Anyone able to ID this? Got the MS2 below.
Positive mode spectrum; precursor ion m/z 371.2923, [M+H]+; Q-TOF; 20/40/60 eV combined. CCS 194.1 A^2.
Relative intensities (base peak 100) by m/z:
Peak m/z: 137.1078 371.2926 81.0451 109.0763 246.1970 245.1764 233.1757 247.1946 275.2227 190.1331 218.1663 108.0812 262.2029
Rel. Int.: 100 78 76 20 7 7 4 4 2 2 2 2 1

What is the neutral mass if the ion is [M+H]+? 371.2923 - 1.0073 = 370.2850 Da.
Against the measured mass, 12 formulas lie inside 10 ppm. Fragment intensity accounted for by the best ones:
C21H34N6 +1.4 ppm, 97%
C18H35FN6O -1.7 ppm, 89%
C20H38N2O4 +5.0 ppm, 90%
Fragment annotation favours C21H34N6, with a +1.4 ppm error and RDBE of 8.
Explained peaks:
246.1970 C15H24N3+, loss of C6H11N3
245.1764 C14H21N4+, loss of C7H14N2
137.1078 C8H13N2+, loss of C13H22N4
109.0763 C6H9N2+, loss of C15H26N4
81.0451 C4H5N2+, loss of C17H30N4
Substructure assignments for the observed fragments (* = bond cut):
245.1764 *CN(Cc1nccn1CC)C1CC12CCNCC2
137.1078 *Cc1cnn(CC(C)C)c1
109.0763 *Cc1nccn1CC
In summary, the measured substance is c1c(CN(Cc2nccn2CC)C2CC23CCNCC3)cnn1CC(C)C, of composition C21H34N6.
Caveat: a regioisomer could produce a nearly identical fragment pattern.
